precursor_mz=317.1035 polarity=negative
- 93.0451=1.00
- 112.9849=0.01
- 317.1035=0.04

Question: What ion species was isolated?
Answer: [M-H]-
Question: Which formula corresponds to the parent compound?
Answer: C18H14N4O2
Question: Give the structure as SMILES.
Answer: O=C(Nc1ccccc1C(=O)Nc1ccccn1)c1cccnc1
Question: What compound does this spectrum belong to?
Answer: N-{2-[(2-pyridinylamino)carbonyl]phenyl}nicotinamide
Question: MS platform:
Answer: Orbitrap ID-X
Question: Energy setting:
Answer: NCE 30
